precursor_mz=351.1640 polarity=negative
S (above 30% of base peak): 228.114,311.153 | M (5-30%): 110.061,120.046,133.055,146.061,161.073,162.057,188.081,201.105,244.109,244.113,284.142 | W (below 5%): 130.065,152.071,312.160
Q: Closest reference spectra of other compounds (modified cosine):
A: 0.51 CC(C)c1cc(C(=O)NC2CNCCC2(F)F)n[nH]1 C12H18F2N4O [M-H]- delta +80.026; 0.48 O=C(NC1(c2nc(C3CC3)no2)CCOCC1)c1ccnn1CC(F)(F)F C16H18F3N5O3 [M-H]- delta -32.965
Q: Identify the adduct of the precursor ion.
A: [M-H]-
Q: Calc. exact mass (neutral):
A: 352.1711
Q: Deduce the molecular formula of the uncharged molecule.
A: C17H22F2N4O2
Q: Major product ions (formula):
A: 311.153 C17H19N4O2-; 228.114 C13H14N3O-; 146.061 C9H8NO-
Q: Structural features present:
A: amide; lactam; imidazole
Q: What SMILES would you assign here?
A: Cn1ccnc1C1C(C(=O)NC2CC(F)(F)C2)CCC(=O)N1C1CC1
Q: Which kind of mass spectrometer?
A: Bruker timsTOF Pro 2
Q: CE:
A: 40 eV
Q: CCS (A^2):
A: 181.6
